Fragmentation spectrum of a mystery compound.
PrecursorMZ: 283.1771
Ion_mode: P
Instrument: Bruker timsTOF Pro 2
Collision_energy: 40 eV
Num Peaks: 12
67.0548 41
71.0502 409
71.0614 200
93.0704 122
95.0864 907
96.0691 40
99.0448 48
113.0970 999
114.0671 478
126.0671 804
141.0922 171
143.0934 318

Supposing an [M+H]+ ion, M works out to 283.1771 - 1.0073 = 282.1698 Da.
10 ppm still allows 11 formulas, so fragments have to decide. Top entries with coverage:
C10H23FN4O4 -1.8 ppm, 53%
C13H22N4O3 +2.2 ppm, 100%
C11H27N2O4P -3.6 ppm, 71%
C8H23ClN8O +5.3 ppm, 35%
C13H22F4N2 -7.4 ppm, 44%
On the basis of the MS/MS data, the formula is C13H22N4O3 (+2.2 ppm; 5 rings and double bonds).
Formulas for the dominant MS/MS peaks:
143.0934 C5H11N4O+, loss of C8H12O2
141.0922 C8H13O2+, loss of C5H10N4O
126.0671 C5H8N3O+, loss of C8H15NO2
114.0671 C4H8N3O+, loss of C9H15NO2
113.0970 C7H13O+, loss of C6H10N4O2
95.0864 C7H11+, loss of C6H12N4O3
71.0502 C4H7O+, loss of C9H16N4O2
Assign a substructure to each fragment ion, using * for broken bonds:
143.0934 *NCc1nc(N(C)C)no1
141.0922 *C(=O)C1CCCOC1CC
126.0671 *Cc1nc(N(C)C)no1
114.0671 *c1nc(N(C)C)no1
ID: CCC1OCCCC1C(=O)NCc1nc(N(C)C)no1  FORMULA: C13H22N4O3
